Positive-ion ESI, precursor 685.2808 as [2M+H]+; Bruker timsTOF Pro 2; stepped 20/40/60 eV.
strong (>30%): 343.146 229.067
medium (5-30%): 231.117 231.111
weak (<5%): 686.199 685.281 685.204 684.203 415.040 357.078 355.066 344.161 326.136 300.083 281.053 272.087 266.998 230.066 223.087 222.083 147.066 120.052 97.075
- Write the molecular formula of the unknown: C19H19FN2O3
- Major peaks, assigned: 343.146 C19H20FN2O3+, 97.075 C5H9N2+
- Inferred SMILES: O=C1CCN(C(=O)c2cccc(COc3cccc(F)c3)c2)CCN1
